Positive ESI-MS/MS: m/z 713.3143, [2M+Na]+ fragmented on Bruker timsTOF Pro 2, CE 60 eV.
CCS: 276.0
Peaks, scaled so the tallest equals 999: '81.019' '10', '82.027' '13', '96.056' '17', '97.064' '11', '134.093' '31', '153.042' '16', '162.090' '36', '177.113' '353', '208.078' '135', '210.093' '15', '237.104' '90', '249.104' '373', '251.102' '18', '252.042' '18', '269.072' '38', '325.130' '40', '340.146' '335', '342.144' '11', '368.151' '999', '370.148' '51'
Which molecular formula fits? C17H23N5OS
Can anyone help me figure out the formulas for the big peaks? 208.078 C9H15NNaOS+; 162.090 C8H13NNaO+; 134.093 C7H13NNa+
Proposed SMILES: CC1CCCCC1NC(=O)CSCc1nnnn1-c1ccccc1
